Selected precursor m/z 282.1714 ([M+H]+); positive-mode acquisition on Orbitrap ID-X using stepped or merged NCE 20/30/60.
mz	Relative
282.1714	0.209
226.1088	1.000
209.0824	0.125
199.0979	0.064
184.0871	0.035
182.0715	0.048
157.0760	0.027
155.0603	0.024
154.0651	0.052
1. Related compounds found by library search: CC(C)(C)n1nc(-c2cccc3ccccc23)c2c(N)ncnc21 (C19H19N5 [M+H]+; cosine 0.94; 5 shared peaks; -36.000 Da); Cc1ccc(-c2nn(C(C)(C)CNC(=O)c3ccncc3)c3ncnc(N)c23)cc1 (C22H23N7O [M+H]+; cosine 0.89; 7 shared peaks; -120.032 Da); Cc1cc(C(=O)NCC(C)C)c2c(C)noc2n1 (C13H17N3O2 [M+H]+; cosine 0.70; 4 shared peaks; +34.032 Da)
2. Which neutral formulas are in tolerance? C16H19N5 (+0.3 ppm), C12H24FNO5 (+1.0 ppm), C13H28FNS2 (-2.1 ppm), C13H20FN5O (-3.8 ppm); 5 CHNOPSFCl formulas within 5 ppm
3. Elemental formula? C16H19N5
4. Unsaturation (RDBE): 10
5. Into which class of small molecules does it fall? Pyrazoles
6. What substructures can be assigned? benzene ring; pyrazole; pyrimidine
7. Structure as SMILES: Cc1ccc(-c2nn(C(C)(C)C)c3ncnc(N)c23)cc1
